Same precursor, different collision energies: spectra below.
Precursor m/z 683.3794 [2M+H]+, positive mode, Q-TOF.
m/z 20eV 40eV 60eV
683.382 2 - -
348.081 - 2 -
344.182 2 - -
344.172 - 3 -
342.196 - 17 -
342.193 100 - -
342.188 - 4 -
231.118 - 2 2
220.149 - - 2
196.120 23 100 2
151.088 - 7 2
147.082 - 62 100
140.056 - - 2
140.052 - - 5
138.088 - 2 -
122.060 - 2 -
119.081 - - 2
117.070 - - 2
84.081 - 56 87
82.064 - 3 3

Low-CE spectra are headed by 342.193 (C18H24N5O2+); high-CE spectra are headed by 147.082 (C10H11O+).
Fragments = 342.193 C18H24N5O2+; 196.120 C8H14N5O+; 147.082 C10H11O+; 84.081 C5H10N+
Formula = C18H23N5O2
Smiles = COc1cccc2c1CCC2NC(=O)c1cn(C2CCNCC2)nn1
